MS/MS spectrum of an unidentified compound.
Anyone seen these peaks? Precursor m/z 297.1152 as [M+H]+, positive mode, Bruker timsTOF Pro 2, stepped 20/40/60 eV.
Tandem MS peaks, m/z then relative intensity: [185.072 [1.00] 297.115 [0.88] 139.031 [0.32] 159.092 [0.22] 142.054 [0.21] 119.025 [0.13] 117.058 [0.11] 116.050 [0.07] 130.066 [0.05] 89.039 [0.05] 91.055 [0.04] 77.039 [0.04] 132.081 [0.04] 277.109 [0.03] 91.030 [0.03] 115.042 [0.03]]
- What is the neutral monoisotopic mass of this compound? 296.1073
- Main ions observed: 185.072 C11H9N2O+; 139.031 C6H4FN2O+; 119.025 C6H3N2O+
- Note: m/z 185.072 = C11H9N2O+
- Molecular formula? C16H13FN4O
- Which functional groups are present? amide, benzene ring, pyridine, pyrazole, aryl fluoride
- Structure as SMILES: c1ccc(-n2nc(C(=O)Nc3ccc(F)nc3)cc2C)cc1
